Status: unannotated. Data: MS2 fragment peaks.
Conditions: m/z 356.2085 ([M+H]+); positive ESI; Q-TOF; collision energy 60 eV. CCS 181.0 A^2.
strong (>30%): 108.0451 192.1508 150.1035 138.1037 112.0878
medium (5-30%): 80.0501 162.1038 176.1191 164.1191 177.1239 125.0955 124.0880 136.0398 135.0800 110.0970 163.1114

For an [M+H]+ ion, the uncharged species has mass 356.2085 - 1.0073 = 355.2012 Da.
Candidates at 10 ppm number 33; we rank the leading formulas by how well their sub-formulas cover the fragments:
C19H25N5O2 +1.1 ppm, 100%
C16H26FN5O3 -2.1 ppm, 100%
C17H30N3O3P -3.5 ppm, 100%
C16H29N5O2S -8.4 ppm, 100%
Equal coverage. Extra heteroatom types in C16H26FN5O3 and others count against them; C19H25N5O2 stands (+1.1 ppm, RDBE 10).
Top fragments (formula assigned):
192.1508 C11H18N3+, loss of C8H8N2O2
162.1038 C9H12N3+, loss of C10H14N2O2
150.1035 C8H12N3+, loss of C11H14N2O2
138.1037 C7H12N3+, loss of C12H14N2O2
112.0878 C5H10N3+, loss of C14H16N2O2
108.0451 C6H6NO+, loss of C13H20N4O
80.0501 C5H6N+, loss of C14H20N4O2
Interpreted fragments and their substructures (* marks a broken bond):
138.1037 *CC(*)c1nc(C(C)C)n[nH]1
112.0878 *c1nc(C(C)C)n[nH]1
108.0451 *Cc1ccc(=O)[nH]c1
Everything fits CC(C)c1n[nH]c(C2CN(C(=O)Cc3ccc(=O)[nH]c3)CC2C2CC2)n1, a C19H25N5O2 molecule.
